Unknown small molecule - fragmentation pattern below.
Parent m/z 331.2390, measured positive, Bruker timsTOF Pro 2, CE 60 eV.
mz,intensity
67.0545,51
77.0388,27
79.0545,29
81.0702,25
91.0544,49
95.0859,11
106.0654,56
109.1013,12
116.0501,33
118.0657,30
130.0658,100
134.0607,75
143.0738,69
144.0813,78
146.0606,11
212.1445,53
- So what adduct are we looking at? [M+H]+
- exact_mass_neutral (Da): 330.2307
- Give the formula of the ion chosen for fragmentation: C20H31N2O2+
- m/z 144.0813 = C10H10N+
- Fragment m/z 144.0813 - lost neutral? C10H21NO2
- Any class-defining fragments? 77.0388 = phenyl
- MolecularFormula: C20H30N2O2
- Best-matching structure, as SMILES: O=C(c1ccccc1NCCCC1CCCC1)N1CCCC(O)C1
